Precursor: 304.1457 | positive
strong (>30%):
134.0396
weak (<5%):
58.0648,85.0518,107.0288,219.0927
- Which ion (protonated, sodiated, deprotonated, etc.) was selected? [M+H]+
- Anyone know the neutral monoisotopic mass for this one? 303.1383
- Elemental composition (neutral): C16H18FN3O2
- Write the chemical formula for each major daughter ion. 219.0927 C12H12FN2O+; 134.0396 C8H5FN+
- In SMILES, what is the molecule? O=C(NC1CC1)C1CN(Cc2ccc(C#N)cc2F)CCO1
- Name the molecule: 4-[(4-cyano-2-fluorophenyl)methyl]-N-cyclopropylmorpholine-2-carboxamide
- Instrument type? Orbitrap ID-X
- Which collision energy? NCE 60%
